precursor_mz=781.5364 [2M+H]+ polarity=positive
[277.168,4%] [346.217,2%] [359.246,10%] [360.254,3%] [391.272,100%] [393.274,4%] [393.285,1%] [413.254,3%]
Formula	C21H34N4O3
Fragments	391.272 C21H35N4O3+
Smiles	COC(CN1CCC2(CC1)Cn1nc(C(=O)N(C)C)cc1CO2)C1CCCC1
Instrument	Bruker timsTOF Pro 2
Collision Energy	stepped 20/40/60 eV
Ccs	287.4
